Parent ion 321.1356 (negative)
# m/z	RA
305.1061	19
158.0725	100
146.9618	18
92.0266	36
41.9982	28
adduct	[M-H]-
candidate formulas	C18H18N4O2 (-0.3 ppm), C11H23F4N2O2P (-1.4 ppm), C13H19ClN8 (+2.3 ppm); 21 CHNOPSFCl formulas within 5 ppm
formula	C18H18N4O2
fragments	158.0725 C9H8N3-, 92.0266 C6H4O-, 41.9982 CNO-
diagnostic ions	41.9982 = cyanate
smiles	COc1cccc(C(=O)NCc2ccnc(-c3cnn(C)c3)c2)c1
instrument	Orbitrap ID-X
collision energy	NCE 60
